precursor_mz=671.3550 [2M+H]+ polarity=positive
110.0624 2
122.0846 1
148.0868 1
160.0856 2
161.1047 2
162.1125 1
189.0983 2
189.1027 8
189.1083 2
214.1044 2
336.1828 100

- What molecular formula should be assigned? C19H21N5O
- What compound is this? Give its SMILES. Cc1cc(C)c(C#N)c(NCC2CC(=O)N(C)C2c2ccncc2)n1
- Instrument: Bruker timsTOF Pro 2
- Energy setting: 20/40/60 eV combined
- CCS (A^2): 267.4
